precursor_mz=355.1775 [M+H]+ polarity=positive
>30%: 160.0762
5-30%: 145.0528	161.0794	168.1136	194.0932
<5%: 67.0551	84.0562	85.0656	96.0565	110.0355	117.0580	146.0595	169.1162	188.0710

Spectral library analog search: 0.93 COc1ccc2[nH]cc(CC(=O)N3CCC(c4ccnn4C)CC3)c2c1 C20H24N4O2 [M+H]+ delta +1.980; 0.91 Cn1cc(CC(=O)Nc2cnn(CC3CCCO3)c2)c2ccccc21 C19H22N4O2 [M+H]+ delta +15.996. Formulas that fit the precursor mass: C19H22N4O3 (+2.9 ppm), C14H20F2N8O (-7.3 ppm), C17H32Cl2O3 (-7.4 ppm), C17H21F3N4O (+9.8 ppm); 52 CHNOPSFCl formulas within 10 ppm. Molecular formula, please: C19H22N4O3. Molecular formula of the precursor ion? C19H23N4O3+. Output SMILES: COc1ccc2[nH]cc(CC(=O)Nc3cnn(CC4CCCO4)c3)c2c1. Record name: 2-(5-methoxy-1H-indol-3-yl)-N-{1-[(oxolan-2-yl)methyl]-1H-pyrazol-4-yl}acetamide. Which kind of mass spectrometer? Bruker timsTOF Pro 2. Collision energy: 40 eV. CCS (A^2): 193.2.
